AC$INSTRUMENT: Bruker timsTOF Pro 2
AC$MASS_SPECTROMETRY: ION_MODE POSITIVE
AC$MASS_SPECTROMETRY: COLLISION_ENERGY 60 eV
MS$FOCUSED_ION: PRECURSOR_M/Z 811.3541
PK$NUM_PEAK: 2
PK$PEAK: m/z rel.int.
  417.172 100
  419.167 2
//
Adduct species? [2M+Na]+. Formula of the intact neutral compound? C22H26N4OS. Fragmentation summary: 417.172 C22H26N4NaOS+.
